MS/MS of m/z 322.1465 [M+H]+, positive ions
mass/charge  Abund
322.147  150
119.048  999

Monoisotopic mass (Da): 321.1399
What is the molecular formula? C17H23NO3S
Does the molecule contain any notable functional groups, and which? amide, sulfone, benzene ring
Tentative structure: Cc1ccccc1C(=O)N1CC(S(=O)(=O)C2CCCCC2)C1
Instrument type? Orbitrap ID-X
Energy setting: NCE 20%
